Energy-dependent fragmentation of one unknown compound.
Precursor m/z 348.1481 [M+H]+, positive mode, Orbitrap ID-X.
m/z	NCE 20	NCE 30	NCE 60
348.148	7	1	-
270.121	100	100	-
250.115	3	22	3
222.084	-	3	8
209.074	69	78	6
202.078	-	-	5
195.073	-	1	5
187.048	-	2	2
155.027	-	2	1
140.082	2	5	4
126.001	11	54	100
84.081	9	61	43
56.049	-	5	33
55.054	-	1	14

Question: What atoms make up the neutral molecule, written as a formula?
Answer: C16H21N5O2S
Question: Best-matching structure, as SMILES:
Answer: C1CCN(C(=O)c2scnc2C)CC1Oc1nccnc1N(C)C
